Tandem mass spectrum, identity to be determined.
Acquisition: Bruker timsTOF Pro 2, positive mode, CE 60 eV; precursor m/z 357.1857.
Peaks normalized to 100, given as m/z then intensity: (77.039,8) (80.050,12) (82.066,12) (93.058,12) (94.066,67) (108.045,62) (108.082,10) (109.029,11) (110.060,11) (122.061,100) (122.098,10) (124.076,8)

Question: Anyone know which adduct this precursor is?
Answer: [M+H]+
Question: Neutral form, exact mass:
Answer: 356.1770
Question: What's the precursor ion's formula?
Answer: C17H29N2O4S+
Question: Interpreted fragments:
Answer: 122.061 C7H8NO+, 110.060 C6H8NO+, 108.082 C7H10N+, 108.045 C6H6NO+, 94.066 C6H8N+, 93.058 C6H7N+, 82.066 C5H8N+, 80.050 C5H6N+
Question: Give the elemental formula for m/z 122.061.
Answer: C7H8NO+
Question: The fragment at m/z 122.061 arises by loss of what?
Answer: C10H21NO3S
Question: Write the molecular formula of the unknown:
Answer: C17H28N2O4S
Question: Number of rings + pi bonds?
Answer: 5
Question: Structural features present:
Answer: amide
Question: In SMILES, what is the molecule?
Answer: CN(C)C(=O)C1CCS(=O)(=O)C12CN(C(=O)CC1CC(C)(C)C1)C2
